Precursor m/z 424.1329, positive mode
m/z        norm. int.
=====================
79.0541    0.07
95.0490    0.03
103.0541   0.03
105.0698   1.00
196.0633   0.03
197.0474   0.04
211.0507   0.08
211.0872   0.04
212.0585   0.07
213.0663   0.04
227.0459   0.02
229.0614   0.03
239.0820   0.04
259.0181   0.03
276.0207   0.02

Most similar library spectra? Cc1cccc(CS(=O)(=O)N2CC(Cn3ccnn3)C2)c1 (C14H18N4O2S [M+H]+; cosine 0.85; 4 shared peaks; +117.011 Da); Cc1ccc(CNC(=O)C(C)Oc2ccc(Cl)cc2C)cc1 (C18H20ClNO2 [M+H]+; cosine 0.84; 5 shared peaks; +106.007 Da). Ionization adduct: [M+H]+. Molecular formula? C22H21N3O4S. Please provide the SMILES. CCN1C(=O)c2cc(S(=O)(=O)NCc3cccc(C)c3)ccc2Oc2cccnc21. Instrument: Orbitrap ID-X. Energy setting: 60% (normalized).
